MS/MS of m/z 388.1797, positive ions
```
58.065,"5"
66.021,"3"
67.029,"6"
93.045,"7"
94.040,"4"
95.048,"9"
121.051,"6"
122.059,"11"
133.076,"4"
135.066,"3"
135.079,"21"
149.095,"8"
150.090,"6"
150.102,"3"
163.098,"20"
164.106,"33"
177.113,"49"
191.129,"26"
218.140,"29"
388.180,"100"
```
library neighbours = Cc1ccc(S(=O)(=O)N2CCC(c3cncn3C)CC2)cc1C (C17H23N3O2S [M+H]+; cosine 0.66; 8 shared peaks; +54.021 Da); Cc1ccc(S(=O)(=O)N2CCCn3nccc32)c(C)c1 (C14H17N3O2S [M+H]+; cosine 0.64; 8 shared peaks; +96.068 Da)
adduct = [M+H]+
candidate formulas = C15H30FNO7S (-0.7 ppm), C19H25N5O2S (-1.2 ppm), C10H24F2N9O3P (+4.2 ppm), C18H30Cl2F3N (+4.3 ppm), C17H32Cl2FNO3 (-4.9 ppm); 40 CHNOPSFCl formulas within 5 ppm
formula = C19H25N5O2S
groups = sulfonamide; benzene ring; piperazine
smiles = CC1CN2C=NC(N3CCN(S(=O)(=O)c4ccc(C)c(C)c4)CC3)=CC2=N1
name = 1-(3,4-DIMETHYLBENZENESULFONYL)-4-{2-METHYL-2H,3H-IMIDAZO[1,2-C]PYRIMIDIN-7-YL}PIPERAZINE
instrument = Orbitrap ID-X, MSn scans merged into one pseudo-MS2
collision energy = merged NCE 20/40/60
